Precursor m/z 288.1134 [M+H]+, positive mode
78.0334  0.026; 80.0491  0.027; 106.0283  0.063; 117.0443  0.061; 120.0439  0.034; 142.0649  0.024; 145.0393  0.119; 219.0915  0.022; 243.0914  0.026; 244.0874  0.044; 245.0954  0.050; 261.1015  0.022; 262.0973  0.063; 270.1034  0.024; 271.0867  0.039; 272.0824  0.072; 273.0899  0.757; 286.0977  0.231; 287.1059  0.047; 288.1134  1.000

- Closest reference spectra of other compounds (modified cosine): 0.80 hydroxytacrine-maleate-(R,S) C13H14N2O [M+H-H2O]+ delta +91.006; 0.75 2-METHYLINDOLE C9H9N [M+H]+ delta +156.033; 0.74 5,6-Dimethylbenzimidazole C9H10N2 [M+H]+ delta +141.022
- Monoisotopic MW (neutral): 287.1059
- Which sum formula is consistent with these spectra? C18H13N3O
- What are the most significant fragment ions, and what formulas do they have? 273.0899 C17H11N3O+, 272.0824 C17H10N3O+, 262.0973 C16H12N3O+, 145.0393 C8H5N2O+, 117.0443 C7H5N2+
- Anyone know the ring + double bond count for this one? 14
- Chemical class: Organoheterocyclic compounds / Indoles and derivatives
- What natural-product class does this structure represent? Alkaloids / Tryptophan alkaloids
- Write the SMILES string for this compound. O=c1c2cnccc2cc2n1CCc1c-2[nH]c2ccccc12
- Compound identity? Parvine
- What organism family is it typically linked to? Rubiaceae
- Instrument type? Orbitrap ID-X
- Which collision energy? NCE 60
